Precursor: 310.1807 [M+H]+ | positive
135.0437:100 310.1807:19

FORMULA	C20H23NO2
FRAGMENTS	135.0437 C8H7O2+
GROUPS	amide; methoxy; benzene ring; piperidine
SMILES	COc1ccccc1C(=O)N1CCC(Cc2ccccc2)CC1
INSTRUMENT	Orbitrap ID-X
COLLISION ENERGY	NCE 30
